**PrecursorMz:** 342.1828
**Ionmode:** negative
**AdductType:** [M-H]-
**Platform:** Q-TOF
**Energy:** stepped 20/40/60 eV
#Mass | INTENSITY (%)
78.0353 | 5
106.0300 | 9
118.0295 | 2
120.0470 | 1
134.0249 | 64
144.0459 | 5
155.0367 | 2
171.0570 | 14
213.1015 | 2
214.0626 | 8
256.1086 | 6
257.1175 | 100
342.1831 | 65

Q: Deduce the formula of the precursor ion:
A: C19H24N3O3-
Q: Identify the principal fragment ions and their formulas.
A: 256.1086 C14H14N3O2-; 214.0626 C11H8N3O2-; 144.0459 C9H6NO-; 134.0249 C7H4NO2-; 106.0300 C6H4NO-; 78.0353 C5H4N-
Q: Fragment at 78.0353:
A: C5H4N-
Q: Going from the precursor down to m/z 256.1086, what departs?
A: C5H10O
Q: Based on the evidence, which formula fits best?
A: C19H25N3O3
Q: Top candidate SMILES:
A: CC(C)c1cc(C(=O)Nc2ccc(OCC3CCOC3)cc2)n(C)n1
